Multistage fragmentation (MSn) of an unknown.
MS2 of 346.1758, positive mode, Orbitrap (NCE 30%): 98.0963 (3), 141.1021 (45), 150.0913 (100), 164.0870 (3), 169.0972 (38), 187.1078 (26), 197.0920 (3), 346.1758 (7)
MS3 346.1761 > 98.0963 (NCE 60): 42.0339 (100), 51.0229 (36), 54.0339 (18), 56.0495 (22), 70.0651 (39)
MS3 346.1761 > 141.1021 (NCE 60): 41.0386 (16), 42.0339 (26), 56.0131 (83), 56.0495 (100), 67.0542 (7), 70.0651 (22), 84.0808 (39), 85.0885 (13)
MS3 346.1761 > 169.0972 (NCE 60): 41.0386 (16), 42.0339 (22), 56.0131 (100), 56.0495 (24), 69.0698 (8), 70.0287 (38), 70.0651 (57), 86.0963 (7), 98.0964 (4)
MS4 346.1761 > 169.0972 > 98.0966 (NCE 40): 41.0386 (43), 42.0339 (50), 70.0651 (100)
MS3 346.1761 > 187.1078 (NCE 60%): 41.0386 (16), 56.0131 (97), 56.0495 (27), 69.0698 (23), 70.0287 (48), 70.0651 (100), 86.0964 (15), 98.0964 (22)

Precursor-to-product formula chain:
C18H24N3O4+ -(C12H12N2O4)-> C6H12N+
C18H24N3O4+ -(C11H11NO3)-> C7H13N2O+
C18H24N3O4+ -(C10H11NO2)-> C8H13N2O2+ -(C2HNO2)-> C6H12N+
ADDUCT	[M+H]+
FORMULA	C18H23N3O4
SMILES	CCC1(CC)NC(=O)N(CC(=O)N2CCc3ccc(O)cc3C2)C1=O
